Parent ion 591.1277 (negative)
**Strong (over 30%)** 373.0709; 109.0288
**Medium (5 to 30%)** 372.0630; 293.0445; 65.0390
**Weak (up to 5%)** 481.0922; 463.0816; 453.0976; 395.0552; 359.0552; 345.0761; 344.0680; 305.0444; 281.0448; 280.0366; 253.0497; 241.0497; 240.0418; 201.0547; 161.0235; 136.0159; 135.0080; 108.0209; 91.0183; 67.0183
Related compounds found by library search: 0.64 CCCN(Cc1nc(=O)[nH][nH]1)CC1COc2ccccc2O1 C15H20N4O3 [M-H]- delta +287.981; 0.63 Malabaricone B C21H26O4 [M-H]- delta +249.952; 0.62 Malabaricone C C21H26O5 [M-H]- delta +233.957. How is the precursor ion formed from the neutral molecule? [M-H]-. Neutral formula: C34H24O10. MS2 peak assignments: 373.0709 C22H13O6-, 372.0630 C22H12O6-, 293.0445 C17H9O5-, 109.0288 C6H5O2-, 65.0390 C5H5-. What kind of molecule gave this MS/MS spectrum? Phenylpropanoids and polyketides / 2-arylbenzofuran flavonoids. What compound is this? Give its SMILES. CC12CC(c3ccc(O)cc3O1)C13OC1(c1ccc(O)cc1O)Oc1cc(-c4cc5ccc(O)cc5o4)cc(O)c1C3C2=O. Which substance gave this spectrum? Mulberrofuran q. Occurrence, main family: Moraceae. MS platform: Orbitrap ID-X. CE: 60% (normalized).
